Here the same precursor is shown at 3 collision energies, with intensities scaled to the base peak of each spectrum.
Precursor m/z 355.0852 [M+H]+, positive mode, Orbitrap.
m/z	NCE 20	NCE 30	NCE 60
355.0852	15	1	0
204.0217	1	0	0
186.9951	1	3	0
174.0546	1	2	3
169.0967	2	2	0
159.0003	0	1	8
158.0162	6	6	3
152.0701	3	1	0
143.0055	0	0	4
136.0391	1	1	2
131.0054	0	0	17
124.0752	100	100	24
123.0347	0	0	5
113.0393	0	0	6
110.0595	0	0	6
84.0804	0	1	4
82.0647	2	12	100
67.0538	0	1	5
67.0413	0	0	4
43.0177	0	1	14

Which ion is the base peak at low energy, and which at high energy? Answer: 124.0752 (C7H10NO+) and 82.0647 (C5H8N+), respectively.
Main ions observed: 131.0054 C6H5ClF+; 124.0752 C7H10NO+; 82.0647 C5H8N+; 43.0177 C2H3O+. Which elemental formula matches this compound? C16H16ClFN2O4. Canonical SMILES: Cc1noc(C)c1C(C)C(=O)NC(C(=O)O)c1ccc(Cl)c(F)c1.
